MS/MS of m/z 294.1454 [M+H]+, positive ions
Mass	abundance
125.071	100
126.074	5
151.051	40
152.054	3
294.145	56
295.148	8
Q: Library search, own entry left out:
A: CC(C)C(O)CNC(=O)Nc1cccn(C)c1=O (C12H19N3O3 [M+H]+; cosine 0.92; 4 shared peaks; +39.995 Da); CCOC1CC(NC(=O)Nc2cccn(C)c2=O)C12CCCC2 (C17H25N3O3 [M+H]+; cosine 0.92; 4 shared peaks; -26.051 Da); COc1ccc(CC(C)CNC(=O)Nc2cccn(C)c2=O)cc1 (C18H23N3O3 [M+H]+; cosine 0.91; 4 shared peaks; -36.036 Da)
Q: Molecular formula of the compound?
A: C14H19N3O4
Q: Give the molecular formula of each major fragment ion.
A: 151.051 C7H7N2O2+, 125.071 C6H9N2O+
Q: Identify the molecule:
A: 4-{[(2-methoxypyridin-4-yl)carbamoyl]amino}cyclohexane-1-carboxylic acid
Q: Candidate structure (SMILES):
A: C1(NC(=O)Nc2ccnc(OC)c2)CCC(C(=O)O)CC1
Q: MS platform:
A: Bruker timsTOF Pro 2
Q: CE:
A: 20 eV
Q: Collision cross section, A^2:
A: 177.2
